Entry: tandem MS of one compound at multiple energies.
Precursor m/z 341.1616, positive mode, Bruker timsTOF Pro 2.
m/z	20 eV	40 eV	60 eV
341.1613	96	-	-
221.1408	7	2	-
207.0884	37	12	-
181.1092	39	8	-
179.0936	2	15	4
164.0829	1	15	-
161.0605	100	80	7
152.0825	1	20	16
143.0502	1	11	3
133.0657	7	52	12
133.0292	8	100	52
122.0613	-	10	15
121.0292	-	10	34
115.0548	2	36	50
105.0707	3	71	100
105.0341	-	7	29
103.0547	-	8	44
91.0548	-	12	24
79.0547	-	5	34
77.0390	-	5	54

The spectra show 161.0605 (C10H9O2+) as the strongest signal at low energy, with 105.0707 (C8H9+) taking its place at high energy.
- What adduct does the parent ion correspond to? [M+H]+
- Which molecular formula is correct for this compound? C18H20N4O3
- Structure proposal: c1cccc(OCC=C)c1C(=O)N1CCC(c2cc(O)nc(N)n2)C1
